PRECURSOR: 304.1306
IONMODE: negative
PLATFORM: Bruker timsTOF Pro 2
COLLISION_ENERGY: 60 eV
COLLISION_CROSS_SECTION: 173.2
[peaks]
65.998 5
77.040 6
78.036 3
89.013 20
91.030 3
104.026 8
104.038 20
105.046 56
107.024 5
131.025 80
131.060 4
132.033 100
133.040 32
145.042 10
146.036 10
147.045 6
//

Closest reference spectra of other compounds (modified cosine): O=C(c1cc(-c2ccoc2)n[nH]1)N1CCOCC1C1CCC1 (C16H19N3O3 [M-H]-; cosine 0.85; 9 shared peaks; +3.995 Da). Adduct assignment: [M-H]-. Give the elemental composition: C15H19N3O4. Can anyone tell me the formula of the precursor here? C15H18N3O4-. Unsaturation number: 8. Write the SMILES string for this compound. CC1(C)CN(C(=O)c2cc(-c3ccoc3)n[nH]2)CC(CO)O1. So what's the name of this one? {4-[3-(furan-3-yl)-1H-pyrazole-5-carbonyl]-6,6-dimethylmorpholin-2-yl}methanol.
